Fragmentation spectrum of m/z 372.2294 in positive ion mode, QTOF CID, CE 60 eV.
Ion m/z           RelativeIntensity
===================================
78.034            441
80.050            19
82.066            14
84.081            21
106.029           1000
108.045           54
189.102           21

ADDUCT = [M+H]+
FORMULA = C21H29N3O3
GROUPS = amide, pyridine, piperidine, pyrrolidine
SMILES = CCOC1CC2(CCN(C(=O)C3CCCCN3C(=O)c3cccnc3)C2)C1
NAME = 2-ethoxy-6-[1-(pyridine-3-carbonyl)piperidine-2-carbonyl]-6-azaspiro[3.4]octane
